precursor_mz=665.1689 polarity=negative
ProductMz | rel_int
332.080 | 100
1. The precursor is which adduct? [2M-H]-
2. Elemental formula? C16H16ClN3O3
3. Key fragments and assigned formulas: 332.080 C16H15ClN3O3-
4. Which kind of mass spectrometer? Bruker timsTOF Pro 2
5. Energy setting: 20 eV
6. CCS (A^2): 241.4
